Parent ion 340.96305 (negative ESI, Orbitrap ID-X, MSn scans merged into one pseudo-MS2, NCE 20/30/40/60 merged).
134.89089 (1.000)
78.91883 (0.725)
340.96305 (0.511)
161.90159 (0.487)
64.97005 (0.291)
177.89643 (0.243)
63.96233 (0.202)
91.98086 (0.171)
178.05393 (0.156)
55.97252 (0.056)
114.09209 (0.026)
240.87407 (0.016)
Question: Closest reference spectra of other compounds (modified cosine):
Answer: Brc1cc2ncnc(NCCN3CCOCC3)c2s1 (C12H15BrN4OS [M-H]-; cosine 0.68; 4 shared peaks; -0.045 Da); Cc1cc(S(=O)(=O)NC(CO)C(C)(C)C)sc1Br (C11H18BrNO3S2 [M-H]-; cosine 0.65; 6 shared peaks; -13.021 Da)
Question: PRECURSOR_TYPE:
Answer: [M-H]-
Question: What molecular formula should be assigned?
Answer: C9H15BrN2O3S2
Question: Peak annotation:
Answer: 178.05393 C6H12NO3S-, 161.90159 C3HBrNS-, 91.98086 CH2NO2S-, 78.91883 Br-, 64.97005 HO2S-, 63.96233 O2S-
Question: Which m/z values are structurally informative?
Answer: 78.91883 = bromide
Question: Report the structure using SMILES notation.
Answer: CC(C)CC(O)CNS(=O)(=O)c1sncc1Br
